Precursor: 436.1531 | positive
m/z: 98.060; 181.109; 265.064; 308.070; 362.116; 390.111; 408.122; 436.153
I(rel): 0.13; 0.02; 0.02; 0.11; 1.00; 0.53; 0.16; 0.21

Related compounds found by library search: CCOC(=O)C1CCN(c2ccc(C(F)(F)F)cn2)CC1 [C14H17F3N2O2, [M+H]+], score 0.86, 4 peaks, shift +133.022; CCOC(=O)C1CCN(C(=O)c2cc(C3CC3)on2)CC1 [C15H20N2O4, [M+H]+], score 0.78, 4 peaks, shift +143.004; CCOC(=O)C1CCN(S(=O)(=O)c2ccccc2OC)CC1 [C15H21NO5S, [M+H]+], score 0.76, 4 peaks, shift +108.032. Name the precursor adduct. [M+H]+. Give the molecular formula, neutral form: C20H25N3O6S. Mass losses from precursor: C2H4 (ethylene) to 408.122; C2H6O (ethanol) to 390.111. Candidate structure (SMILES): CCOC(=O)C1CCN(S(=O)(=O)c2ccc3onc(C(=O)N4CCCC4)c3c2)CC1. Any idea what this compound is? ETHYL 1-{[3-(PYRROLIDINE-1-CARBONYL)-1,2-BENZOXAZOL-5-YL]SULFONYL}PIPERIDINE-4-CARBOXYLATE. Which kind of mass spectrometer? Orbitrap ID-X. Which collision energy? NCE 20.
